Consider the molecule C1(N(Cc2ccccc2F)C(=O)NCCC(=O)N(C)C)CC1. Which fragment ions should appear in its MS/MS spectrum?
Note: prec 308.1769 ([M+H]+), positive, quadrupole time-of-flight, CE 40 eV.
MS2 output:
72.046(31);83.030(23);100.077(134);109.046(1000);143.082(113);166.103(30)
CCS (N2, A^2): 171.2
